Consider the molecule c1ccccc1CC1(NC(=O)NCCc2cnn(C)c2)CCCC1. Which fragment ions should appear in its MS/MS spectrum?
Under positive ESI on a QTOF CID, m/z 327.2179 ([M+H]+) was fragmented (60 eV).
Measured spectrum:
intense [above 30% of base peak]: 91.055 [C7H7+]	109.077 [C6H9N2+]
moderate [5-30%]: 68.050	82.065 [C5H8N+]	83.061 [C4H7N2+]
faint [below 5%]: 67.042	80.050 [C5H6N+]	81.045 [C4H5N2+]	117.071 [C9H9+]	152.082 [C7H10N3O+]
